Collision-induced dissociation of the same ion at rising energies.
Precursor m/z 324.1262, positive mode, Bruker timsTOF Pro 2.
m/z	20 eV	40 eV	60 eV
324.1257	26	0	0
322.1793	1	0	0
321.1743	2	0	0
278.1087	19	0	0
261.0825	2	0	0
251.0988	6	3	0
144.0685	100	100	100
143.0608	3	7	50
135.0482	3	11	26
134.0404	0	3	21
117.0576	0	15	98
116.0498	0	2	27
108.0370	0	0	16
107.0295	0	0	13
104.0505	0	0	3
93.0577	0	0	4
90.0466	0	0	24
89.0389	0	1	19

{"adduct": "[M+H]+", "fragments": "143.0608 C9H7N2+; 135.0482 C8H6FN+; 134.0404 C8H5FN+; 116.0498 C8H6N+; 108.0370 C7H5F+; 107.0295 C7H4F+; 89.0389 C7H5+", "formula": "C17H14FN5O", "name": "4-fluoro-2-[({4-[4-(hydroxymethyl)-1H-1,2,3-triazol-1-yl]phenyl}amino)methyl]benzonitrile", "smiles": "N#Cc1ccc(F)cc1CNc1ccc(-n2cc(CO)nn2)cc1"}
